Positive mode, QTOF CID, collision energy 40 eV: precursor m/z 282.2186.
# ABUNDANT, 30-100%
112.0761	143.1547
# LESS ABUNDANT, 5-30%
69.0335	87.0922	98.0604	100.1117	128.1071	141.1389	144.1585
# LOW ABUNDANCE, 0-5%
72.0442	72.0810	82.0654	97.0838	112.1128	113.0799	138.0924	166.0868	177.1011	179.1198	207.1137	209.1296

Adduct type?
[M+H]+
Which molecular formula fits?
C15H27N3O2
Suggested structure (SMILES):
CC(C)CN1CCN(C(=O)C2CC(C)CC(=O)N2)CC1
Name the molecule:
(4S,6S)-4-methyl-6-[4-(2-methylpropyl)piperazine-1-carbonyl]piperidin-2-one
